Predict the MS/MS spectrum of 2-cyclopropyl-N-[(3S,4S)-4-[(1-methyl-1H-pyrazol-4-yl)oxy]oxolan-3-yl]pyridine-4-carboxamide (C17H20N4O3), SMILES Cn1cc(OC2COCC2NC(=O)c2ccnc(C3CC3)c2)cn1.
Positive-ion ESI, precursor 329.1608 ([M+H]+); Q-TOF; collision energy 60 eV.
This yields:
91.0553 174
92.0507 58 C6H6N+
104.0507 117 C7H6N+
117.0583 110 C8H7N+
118.0663 500 C8H8N+
119.0740 999 C8H9N+
132.0813 71
133.0897 145
144.0817 57
146.0613 42 C9H8NO+
146.0976 684
148.0768 246 C9H10NO+
158.0977 278
160.0766 872 C10H10NO+
162.0924 76
163.0878 122 C9H11N2O+
CCS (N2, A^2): 180.5
